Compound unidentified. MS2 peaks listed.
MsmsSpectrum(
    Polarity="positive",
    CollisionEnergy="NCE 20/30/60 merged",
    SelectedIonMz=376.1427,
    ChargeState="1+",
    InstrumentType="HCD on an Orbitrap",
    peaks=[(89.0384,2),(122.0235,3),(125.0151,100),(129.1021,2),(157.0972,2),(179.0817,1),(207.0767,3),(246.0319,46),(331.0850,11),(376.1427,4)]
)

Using [M+H]+, the arithmetic 376.1427 - 1.0073 gives 375.1354 Da for M.
Taking C19H22ClN3O3 from the 46 candidates at 5 ppm (+1.2 ppm error, RDBE 10).
Can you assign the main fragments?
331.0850 C17H16ClN2O3+, loss of dimethylamine or ethylamine (C2H7N)
246.0319 C13H9ClNO2+, loss of C6H14N2O
125.0151 C7H6Cl+, loss of C12H17N3O3; chlorobenzyl
Structural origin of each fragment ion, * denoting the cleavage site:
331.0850 *C(=O)CN(CC)C(=O)c1ccc(=O)n(Cc2ccccc2Cl)c1
246.0319 *C(=O)c1ccc(=O)n(Cc2ccccc2Cl)c1
125.0151 *Cc1ccccc1Cl
Output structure N(C)(C)C(=O)CN(CC)C(=O)c1ccc(=O)n(Cc2ccccc2Cl)c1, formula C19H22ClN3O3.
